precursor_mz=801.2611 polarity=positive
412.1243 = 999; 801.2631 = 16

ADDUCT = [2M+Na]+
FORMULA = C20H18F3N3O2
INSTRUMENT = Bruker timsTOF Pro 2
COLLISION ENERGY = stepped 20/40/60 eV
CCS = 285.4
